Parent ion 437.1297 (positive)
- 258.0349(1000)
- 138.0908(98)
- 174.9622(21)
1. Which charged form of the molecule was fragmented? [M+H]+
2. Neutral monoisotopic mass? 436.1224
3. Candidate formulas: C21H25ClN2O4S (+0.2 ppm), C18H32Cl2F2OS2 (-3.5 ppm), C27H20ClF3 (+4.3 ppm); 130 CHNOPSFCl formulas within 5 ppm
4. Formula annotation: C21H25ClN2O4S
5. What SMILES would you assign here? COc1ccc(C)cc1NC(=O)CC1CCCCN1S(=O)(=O)c1ccc(Cl)cc1
6. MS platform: Orbitrap ID-X
7. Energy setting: NCE 30
